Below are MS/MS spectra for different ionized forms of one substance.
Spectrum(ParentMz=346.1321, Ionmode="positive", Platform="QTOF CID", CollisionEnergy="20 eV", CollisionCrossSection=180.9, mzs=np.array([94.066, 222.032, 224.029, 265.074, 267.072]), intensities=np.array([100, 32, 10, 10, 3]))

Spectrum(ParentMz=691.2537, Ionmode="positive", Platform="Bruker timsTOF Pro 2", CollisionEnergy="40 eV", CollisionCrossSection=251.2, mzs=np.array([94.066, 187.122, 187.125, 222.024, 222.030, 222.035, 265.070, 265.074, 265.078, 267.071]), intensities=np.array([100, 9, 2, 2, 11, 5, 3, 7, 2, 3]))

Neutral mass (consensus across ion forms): 345.1248 from 346.1321 as [M+H]+, 345.1232 from 691.2537 as [2M+H]+
Formula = C18H20ClN3O2
Fragments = from the [M+H]+ precursor, 265.074 C13H14ClN2O2+; 222.032 C11H9ClNO2+; 94.066 C6H8N+
Smiles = c1ccn(C)c1CN(C)C(=O)c1cc(N2CCCC2=O)ccc1Cl
Name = 2-chloro-N-methyl-N-[(1-methyl-1H-pyrrol-2-yl)methyl]-5-(2-oxopyrrolidin-1-yl)benzamide
